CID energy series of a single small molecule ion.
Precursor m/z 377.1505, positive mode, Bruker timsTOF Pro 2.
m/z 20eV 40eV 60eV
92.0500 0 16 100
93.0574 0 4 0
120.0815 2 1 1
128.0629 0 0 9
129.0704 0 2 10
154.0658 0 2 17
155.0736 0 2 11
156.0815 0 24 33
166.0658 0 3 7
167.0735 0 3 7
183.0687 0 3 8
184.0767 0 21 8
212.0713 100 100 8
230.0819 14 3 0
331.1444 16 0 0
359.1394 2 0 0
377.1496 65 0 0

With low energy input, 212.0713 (C13H10NO2+) is the prominent product ion; with high energy input, 92.0500 (C6H6N+) is.
- Precursor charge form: [M+H]+
- What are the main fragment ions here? 331.1444 C21H19N2O2+, 212.0713 C13H10NO2+, 184.0767 C12H10NO+, 156.0815 C11H10N+, 155.0736 C11H9N+, 154.0658 C11H8N+, 92.0500 C6H6N+
- Neutral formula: C22H20N2O4
- What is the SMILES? O=C(NC(Cc1ccccc1)C(=O)O)c1cccc(OCc2cccnc2)c1
- Name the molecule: 3-phenyl-2-({3-[(pyridin-3-yl)methoxy]phenyl}formamido)propanoic acid
